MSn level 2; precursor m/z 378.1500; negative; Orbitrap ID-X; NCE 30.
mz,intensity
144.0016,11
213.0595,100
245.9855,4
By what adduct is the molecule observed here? [M-H]-. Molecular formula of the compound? C18H23ClFN5O. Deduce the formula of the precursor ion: C18H22ClFN5O-. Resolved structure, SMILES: CC(C)Cn1cc(NC(=O)N2CCN(c3ccc(F)cc3Cl)CC2)cn1.
